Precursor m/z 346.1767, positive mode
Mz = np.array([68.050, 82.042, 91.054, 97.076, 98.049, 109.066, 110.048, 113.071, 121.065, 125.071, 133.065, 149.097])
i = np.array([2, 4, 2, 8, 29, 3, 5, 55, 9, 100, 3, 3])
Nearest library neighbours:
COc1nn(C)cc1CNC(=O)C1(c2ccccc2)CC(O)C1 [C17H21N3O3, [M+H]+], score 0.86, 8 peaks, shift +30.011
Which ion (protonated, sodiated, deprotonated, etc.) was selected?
[M+H]+
neutral_monoisotopic_mass:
345.1689
Neutral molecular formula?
C18H23N3O4
Major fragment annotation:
125.071 C6H9N2O+, 121.065 C8H9O+, 113.071 C5H9N2O+, 98.049 C4H6N2O+, 97.076 C5H9N2+
Proposed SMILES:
COc1ccc(C2(C(=O)NCc3cn(C)nc3OC)CC(O)C2)cc1
Instrument:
Bruker timsTOF Pro 2
Energy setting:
60 eV
Collision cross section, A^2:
186.0
